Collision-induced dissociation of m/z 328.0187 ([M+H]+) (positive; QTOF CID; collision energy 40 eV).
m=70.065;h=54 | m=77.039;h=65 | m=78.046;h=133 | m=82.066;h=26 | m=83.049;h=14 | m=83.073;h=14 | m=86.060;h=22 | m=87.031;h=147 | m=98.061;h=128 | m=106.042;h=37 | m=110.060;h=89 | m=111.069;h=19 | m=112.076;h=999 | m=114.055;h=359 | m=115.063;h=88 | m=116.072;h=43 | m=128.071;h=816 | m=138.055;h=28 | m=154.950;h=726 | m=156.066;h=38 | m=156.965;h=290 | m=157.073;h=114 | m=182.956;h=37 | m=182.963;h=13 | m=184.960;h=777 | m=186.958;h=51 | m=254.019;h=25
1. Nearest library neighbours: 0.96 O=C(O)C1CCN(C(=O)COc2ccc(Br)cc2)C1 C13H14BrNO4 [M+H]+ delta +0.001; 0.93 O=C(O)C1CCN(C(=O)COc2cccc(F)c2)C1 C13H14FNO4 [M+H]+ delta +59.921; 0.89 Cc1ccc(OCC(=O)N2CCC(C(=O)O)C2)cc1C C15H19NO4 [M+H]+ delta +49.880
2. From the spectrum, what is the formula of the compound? C13H14BrNO4
3. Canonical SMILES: O=C(O)C1CCN(C(=O)COc2cccc(Br)c2)C1
